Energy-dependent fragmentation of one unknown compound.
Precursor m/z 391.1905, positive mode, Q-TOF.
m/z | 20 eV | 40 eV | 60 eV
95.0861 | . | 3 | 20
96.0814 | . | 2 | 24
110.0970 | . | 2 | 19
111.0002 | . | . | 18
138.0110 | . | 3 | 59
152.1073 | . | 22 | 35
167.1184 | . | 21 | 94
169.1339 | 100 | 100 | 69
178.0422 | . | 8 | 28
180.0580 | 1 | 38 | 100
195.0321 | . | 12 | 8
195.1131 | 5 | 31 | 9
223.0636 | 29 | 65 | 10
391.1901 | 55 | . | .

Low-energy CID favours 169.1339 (C9H17N2O+), whereas high-energy CID favours 180.0580 (C10H11ClN+).
ADDUCT	[M+H]+
FORMULA	C20H27ClN4O2
SMILES	C1CC2(CCN(C(=O)NC3CCN(c4ccc(Cl)cc4)C3)CC2)C(=O)N1C
